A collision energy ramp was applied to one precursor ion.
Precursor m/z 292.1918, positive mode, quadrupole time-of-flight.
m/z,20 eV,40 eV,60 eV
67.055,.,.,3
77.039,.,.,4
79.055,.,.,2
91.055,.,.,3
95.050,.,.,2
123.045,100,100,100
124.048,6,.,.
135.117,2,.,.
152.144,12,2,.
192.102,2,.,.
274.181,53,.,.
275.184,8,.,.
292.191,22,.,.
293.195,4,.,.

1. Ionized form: [M+H]+
2. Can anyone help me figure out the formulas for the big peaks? 274.181 C17H24NO2+; 152.144 C10H18N+; 123.045 C7H7O2+
3. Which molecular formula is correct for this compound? C17H25NO3
4. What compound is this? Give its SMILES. Cc1coc(C)c1C(=O)N1CCCC1C1CCCCC1O
5. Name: 2-[1-(2,4-dimethylfuran-3-carbonyl)pyrrolidin-2-yl]cyclohexan-1-ol
